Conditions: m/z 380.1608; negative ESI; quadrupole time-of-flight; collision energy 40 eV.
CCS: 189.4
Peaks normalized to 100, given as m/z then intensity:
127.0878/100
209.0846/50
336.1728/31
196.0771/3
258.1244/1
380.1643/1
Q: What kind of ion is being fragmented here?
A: [M-H]-
Q: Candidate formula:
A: C21H23N3O4
Q: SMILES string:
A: NC(=O)C1CCCN(Cc2ccc(NC(=O)c3ccc(C(=O)O)cc3)cc2)C1
